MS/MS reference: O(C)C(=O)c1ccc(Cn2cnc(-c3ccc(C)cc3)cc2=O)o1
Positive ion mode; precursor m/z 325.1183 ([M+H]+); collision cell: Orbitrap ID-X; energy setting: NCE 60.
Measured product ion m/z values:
strong (>30%): 111.044 79.017 139.039
medium (5-30%): 83.049 51.023 68.025
